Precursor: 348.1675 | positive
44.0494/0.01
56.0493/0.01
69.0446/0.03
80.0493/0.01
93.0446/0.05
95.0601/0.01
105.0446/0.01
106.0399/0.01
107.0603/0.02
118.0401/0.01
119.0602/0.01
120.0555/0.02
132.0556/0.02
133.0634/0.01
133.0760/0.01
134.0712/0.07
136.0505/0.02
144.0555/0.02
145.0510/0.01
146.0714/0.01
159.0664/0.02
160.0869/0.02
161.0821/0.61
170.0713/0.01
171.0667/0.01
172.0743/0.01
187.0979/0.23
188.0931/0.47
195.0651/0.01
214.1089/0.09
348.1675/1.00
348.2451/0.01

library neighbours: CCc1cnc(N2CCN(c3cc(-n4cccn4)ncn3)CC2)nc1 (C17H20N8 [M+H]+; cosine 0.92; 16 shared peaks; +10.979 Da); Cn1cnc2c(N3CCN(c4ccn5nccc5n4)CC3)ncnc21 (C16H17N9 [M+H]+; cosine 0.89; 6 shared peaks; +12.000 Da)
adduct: [M+H]+
neutral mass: 347.1607
candidate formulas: C9H27ClN7O3P (+0.2 ppm), C17H17N9 (-1.3 ppm), C14H29ClF2NO2P (+2.8 ppm); 24 CHNOPSFCl formulas within 5 ppm
formula: C17H17N9
precursor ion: C17H18N9+
smiles: c1cnn(-c2cc(N3CCN(c4nccn5nccc45)CC3)ncn2)c1
instrument: Orbitrap ID-X
collision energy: NCE 20/45/60 merged
